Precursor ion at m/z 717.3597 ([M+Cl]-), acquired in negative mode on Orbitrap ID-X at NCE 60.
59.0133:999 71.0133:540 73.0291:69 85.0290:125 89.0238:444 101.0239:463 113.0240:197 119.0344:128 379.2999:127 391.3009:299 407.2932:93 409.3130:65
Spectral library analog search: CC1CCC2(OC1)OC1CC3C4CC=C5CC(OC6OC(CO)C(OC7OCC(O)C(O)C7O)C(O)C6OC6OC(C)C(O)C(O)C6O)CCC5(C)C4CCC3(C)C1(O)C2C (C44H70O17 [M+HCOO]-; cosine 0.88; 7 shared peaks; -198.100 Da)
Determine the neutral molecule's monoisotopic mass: 682.3928
So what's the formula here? C36H58O12
Major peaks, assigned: 113.0240 C5H5O3-; 101.0239 C4H5O3-; 89.0238 C3H5O3-; 71.0133 C3H3O2-; 59.0133 C2H3O2-
Are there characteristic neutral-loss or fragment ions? 113.0240 = hexuronic-acid or hexose ring fragment; 59.0133 = acetate or sugar cross-ring ion
Proposed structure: CC1(C)CCC2(C(=O)O)C(O)CC3(C)C(=CCC4C5(C)CC(O)C(OC6OC(CO)C(O)C(O)C6O)C(CO)(CO)C5CCC43C)C2C1
